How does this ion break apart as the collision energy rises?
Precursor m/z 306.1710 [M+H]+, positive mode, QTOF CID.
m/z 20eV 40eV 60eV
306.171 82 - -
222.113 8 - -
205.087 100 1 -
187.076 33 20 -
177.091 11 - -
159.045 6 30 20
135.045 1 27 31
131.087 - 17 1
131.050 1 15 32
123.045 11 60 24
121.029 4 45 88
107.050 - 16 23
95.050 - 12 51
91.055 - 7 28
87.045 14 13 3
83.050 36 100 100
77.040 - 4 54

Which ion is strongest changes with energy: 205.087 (C12H13O3+) at the low end, 83.050 (C5H7O+) at the high end.
fragments	205.087 C12H13O3+; 187.076 C12H11O2+; 177.091 C11H13O2+; 159.045 C10H7O2+; 135.045 C8H7O2+; 131.087 C10H11+; 131.050 C9H7O+; 123.045 C7H7O2+
formula	C17H23NO4
smiles	O=C(NC1CCOCC1)c1ccccc1OCC1CCCO1
